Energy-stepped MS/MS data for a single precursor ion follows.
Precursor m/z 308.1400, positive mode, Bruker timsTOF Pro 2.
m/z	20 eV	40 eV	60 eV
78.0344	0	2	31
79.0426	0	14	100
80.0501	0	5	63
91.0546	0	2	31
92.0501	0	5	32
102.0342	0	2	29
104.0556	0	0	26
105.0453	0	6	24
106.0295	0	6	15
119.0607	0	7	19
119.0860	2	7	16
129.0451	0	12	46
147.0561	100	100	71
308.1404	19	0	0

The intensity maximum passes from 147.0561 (C8H7N2O+) at low energy to 79.0426 (C5H5N+) at high energy.
Q: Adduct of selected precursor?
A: [M+H]+
Q: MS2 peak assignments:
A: 147.0561 C8H7N2O+; 129.0451 C8H5N2+; 119.0860 C9H11+; 119.0607 C7H7N2+; 102.0342 C7H4N+; 91.0546 C7H7+; 80.0501 C5H6N+; 79.0426 C5H5N+
Q: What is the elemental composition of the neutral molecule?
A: C18H17N3O2
Q: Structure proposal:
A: CCc1ccc(CNC(=O)c2cc(-c3cccnc3)on2)cc1
